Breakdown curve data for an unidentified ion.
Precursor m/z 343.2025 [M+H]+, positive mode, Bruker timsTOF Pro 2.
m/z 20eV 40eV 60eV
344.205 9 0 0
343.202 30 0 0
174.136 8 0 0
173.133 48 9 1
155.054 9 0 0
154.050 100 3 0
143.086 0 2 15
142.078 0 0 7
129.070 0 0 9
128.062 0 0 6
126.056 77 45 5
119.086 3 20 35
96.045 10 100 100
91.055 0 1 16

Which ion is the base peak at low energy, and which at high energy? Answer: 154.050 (C7H8NO3+) and 96.045 (C5H6NO+), respectively.
What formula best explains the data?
C20H26N2O3
Best-matching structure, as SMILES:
c1(COCC(=O)N2CCCCC2c2cccc(C)c2C)cc(C)on1
